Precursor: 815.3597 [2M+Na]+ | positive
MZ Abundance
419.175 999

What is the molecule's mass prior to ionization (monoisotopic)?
396.1849
State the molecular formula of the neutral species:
C23H25FN2O3
MS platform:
Bruker timsTOF Pro 2
CE:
60 eV
Collision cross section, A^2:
282.3
